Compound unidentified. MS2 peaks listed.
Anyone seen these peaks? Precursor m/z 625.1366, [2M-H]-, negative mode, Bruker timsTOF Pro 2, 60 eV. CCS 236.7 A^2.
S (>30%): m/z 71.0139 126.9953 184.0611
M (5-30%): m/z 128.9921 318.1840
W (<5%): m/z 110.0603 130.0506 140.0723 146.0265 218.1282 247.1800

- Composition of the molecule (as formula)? C14H16ClNO5
- Output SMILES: O=C(O)C1COCCN1C(=O)CCOc1ccc(Cl)cc1
